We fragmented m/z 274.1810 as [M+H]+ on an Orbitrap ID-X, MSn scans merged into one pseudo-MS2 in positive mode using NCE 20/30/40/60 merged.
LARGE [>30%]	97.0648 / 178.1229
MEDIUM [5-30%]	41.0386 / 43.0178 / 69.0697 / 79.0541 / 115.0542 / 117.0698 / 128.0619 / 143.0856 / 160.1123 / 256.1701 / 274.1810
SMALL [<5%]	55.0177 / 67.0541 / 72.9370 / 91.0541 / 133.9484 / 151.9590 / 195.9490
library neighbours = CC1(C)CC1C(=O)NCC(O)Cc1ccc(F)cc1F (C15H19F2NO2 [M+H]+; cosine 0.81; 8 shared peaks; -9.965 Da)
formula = C17H23NO2
fragments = 178.1229 C11H16NO+, 160.1123 C11H14N+, 143.0856 C11H11+, 117.0698 C9H9+, 97.0648 C6H9O+
smiles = O1C(CNC(=O)C2CC2(C)C)CCC1c1ccccc1
